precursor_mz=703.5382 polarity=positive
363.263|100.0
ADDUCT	[2M+Na]+
FORMULA	C19H36N2O3
INSTRUMENT	Bruker timsTOF Pro 2
COLLISION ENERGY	40 eV
CCS	269.0
